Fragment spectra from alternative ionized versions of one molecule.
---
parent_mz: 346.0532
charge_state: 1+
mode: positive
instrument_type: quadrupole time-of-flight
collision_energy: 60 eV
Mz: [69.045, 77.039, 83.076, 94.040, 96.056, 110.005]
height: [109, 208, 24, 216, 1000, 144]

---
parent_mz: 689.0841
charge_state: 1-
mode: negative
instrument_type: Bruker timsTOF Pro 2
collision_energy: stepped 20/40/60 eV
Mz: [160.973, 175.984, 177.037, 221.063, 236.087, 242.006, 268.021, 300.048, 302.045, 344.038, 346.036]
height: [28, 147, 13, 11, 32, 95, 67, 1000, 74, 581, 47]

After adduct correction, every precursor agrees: 345.0459 from 346.0532 as [M+H]+, 345.0457 from 689.0841 as [2M-H]-.
- Composition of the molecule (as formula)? C12H15N3O5S2
- Major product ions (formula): from the [M+H]+ precursor, 96.056 C4H6N3+; 94.040 C4H4N3+; 69.045 C3H5N2+
- Molecule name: 5-{[1-(2-methoxyethyl)-1H-pyrazol-3-yl]sulfamoyl}-3-methylthiophene-2-carboxylic acid
- Suggested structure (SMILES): n1(CCOC)ccc(NS(=O)(=O)c2cc(C)c(C(=O)O)s2)n1
